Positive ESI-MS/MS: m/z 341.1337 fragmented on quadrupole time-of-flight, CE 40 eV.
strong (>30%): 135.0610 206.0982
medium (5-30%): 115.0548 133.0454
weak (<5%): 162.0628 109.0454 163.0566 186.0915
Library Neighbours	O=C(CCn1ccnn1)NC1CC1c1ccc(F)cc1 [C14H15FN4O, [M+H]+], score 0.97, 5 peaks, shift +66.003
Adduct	[M+H]+
Candidate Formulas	C24H17FO (+0.2 ppm), C10H21ClN6O5 (+0.7 ppm), C16H21FN2O3S (+2.2 ppm), C16H18F2N2O4 (+8.7 ppm), C13H23Cl2FN4O (+9.2 ppm); 70 CHNOPSFCl formulas within 10 ppm
Formula	C16H21FN2O3S
Fragments	206.0982 C12H13FNO+, 135.0610 C9H8F+, 133.0454 C9H6F+, 115.0548 C9H7+, 109.0454 C7H6F+
Rdbe	7
Smiles	O=C(NCCN1CCS(=O)(=O)CC1)C1(c2ccccc2F)CC1
